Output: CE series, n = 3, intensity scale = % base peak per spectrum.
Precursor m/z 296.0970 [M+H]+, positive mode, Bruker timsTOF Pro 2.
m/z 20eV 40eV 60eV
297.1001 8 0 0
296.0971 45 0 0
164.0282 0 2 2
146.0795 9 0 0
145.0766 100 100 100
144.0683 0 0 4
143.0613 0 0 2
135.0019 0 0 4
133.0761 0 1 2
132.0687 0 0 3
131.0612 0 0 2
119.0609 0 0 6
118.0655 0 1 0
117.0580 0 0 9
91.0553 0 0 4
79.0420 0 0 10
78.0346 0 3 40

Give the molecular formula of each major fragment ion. 145.0766 C9H9N2+. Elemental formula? C15H13N5S. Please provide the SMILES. c1c(CCNc2ncnc3sccc23)nc2ccccn12.
